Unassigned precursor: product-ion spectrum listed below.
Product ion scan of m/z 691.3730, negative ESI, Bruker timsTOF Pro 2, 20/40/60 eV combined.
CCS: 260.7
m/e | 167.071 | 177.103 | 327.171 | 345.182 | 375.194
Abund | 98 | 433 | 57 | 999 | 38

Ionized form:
[2M-H]-
Chemical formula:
C19H26N2O4
Candidate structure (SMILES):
CCNC(=O)c1ccc(NC(=O)CC2(C(=O)O)CCCCC2)c(C)c1
